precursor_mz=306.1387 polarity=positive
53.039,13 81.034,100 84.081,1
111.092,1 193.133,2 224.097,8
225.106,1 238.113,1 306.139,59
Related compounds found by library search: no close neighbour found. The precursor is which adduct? [M+H]+. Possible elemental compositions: C14H19N5OS (+1.3 ppm), C11H20FN5O2S (-2.5 ppm), C13H21ClFN3O2 (+2.6 ppm), C9H14F3N9 (-3.3 ppm); 15 CHNOPSFCl formulas within 5 ppm. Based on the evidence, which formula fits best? C14H19N5OS. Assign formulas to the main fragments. 224.097 C9H14N5S+, 81.034 C5H5O+, 53.039 C4H5+. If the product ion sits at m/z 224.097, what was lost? C5H6O. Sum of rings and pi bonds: 8. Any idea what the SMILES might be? Nc1nc(CSCc2ccco2)nc(N2CCCCC2)n1. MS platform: Orbitrap ID-X. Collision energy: stepped or merged NCE 20/30/45/60.
